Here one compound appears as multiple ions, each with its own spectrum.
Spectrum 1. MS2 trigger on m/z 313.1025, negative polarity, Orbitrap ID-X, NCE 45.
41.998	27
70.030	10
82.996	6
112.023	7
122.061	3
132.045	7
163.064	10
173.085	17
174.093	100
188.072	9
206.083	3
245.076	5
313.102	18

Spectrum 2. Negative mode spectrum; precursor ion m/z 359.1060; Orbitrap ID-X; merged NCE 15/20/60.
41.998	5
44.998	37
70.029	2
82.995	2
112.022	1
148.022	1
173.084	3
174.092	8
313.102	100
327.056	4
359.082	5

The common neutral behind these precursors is 314.1098 from 313.1025 as [M-H]-; 314.1078 from 359.1060 as [M+HCOO]-.
{"formula": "C17H18N2O2S", "fragments": "from the [M-H]- precursor, 174.093 C11H12NO-; 173.085 C11H11NO-; 163.064 C9H9NO2-; 70.030 C3H4NO-; 41.998 CNO-", "smiles": "O=C(Cc1ccc(NC(=O)C2CC2)cc1)NCc1cccs1"}
